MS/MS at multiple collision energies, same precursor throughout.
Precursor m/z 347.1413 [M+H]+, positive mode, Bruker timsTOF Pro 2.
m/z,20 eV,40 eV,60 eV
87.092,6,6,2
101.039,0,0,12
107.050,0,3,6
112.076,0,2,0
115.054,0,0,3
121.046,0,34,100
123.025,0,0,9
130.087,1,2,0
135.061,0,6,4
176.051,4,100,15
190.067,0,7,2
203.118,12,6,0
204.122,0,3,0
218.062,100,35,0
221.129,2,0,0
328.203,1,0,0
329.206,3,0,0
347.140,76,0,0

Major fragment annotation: 218.062 C12H9FNO2+; 176.051 C10H7FNO+
Which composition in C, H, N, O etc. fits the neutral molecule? C18H19FN2O4
Enter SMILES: O=C(O)C1CCN(C(=O)CCc2ncc(-c3ccc(F)cc3)o2)CC1
